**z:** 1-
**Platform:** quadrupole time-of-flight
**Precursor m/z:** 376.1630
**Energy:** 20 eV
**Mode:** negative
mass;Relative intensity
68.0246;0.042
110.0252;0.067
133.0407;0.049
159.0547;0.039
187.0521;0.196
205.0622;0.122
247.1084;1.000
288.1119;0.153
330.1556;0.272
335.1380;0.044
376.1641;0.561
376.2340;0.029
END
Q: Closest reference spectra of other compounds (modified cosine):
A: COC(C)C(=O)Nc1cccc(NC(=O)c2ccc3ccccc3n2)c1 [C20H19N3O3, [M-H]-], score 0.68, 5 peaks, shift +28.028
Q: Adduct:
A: [M+HCOO]-
Q: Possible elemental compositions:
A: C16H21N5O3 (+1.1 ppm), C11H24F3N5OS (-1.7 ppm), C13H25ClF3N3O (+2.9 ppm), C11H27FN3O5P (-7.4 ppm), C11H27F2N5S2 (-8.4 ppm); 36 CHNOPSFCl formulas within 10 ppm
Q: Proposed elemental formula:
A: C16H21N5O3
Q: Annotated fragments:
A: 330.1556 C16H20N5O3-, 288.1119 C13H14N5O3-, 247.1084 C13H15N2O3-, 205.0622 C10H9N2O3-, 187.0521 C10H7N2O2-
Q: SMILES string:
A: CC(C)Oc1ncccc1C(=O)N1CCC(O)(Cn2ccnn2)C1
